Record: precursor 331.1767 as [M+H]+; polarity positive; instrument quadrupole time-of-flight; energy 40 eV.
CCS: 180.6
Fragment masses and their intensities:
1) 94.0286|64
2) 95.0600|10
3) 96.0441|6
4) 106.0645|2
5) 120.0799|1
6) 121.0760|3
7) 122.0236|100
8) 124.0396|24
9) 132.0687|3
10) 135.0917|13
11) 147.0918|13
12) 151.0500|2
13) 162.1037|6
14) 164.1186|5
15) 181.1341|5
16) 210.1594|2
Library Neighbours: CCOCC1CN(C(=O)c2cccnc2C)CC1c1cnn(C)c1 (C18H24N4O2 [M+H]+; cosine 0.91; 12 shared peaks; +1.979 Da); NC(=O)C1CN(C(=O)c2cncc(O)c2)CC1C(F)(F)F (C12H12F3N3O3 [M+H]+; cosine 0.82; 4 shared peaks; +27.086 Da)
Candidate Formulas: C17H22N4O3 (+0.7 ppm), C14H23FN4O4 (-2.8 ppm), C13H28ClFN2O4 (-8.3 ppm), C12H28F2N4S2 (-8.8 ppm); 40 CHNOPSFCl formulas within 10 ppm
Formula: C17H22N4O3
Smiles: CCOCC1CN(C(=O)c2cncc(O)c2)CC1c1cnn(C)c1
